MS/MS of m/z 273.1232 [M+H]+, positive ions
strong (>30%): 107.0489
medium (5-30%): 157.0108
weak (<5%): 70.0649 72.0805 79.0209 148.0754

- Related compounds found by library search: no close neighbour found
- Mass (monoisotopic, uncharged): 272.1161
- Formula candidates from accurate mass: C15H16N2O3 (-0.6 ppm), C7H18ClFN6O2 (-1.7 ppm), C9H17N6O2P (+3.2 ppm); 14 CHNOPSFCl formulas within 5 ppm
- Composition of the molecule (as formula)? C15H16N2O3
- Assigned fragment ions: 148.0754 C9H10NO+; 107.0489 C7H7O+; 70.0649 C4H8N+
- Telltale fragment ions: 70.0649 = pyrrolinium (proline/pyrrolidine immonium)
- Class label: Carboxylic acids and derivatives / Amino acids, peptides, and analogues
- Proposed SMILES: CN1C(=O)C2CCCN2C(=O)C1=Cc1ccc(O)cc1
- Instrument: Orbitrap ID-X
- Energy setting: NCE 60%
